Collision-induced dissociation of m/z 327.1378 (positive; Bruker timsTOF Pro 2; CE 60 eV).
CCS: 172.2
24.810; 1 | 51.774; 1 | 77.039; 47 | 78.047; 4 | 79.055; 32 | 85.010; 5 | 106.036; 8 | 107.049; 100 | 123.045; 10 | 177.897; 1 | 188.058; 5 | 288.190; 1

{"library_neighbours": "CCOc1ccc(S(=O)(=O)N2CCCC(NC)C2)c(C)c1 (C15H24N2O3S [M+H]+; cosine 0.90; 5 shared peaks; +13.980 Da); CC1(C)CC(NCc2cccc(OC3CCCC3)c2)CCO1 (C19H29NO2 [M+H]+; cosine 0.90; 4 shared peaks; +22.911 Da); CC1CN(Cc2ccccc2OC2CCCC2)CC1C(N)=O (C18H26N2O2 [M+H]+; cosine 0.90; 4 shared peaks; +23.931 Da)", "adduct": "[M+H]+", "neutral_mass": "326.1300", "formula": "C15H22N2O4S", "precursor_ion": "C15H23N2O4S+", "diagnostic_ions": "77.039 = phenyl", "groups": "amide, sulfonamide, benzene ring, piperidine", "smiles": "CCOc1cc(C)ccc1S(=O)(=O)N1CCC(C(N)=O)CC1", "name": "1-(2-ethoxy-4-methylbenzenesulfonyl)piperidine-4-carboxamide"}
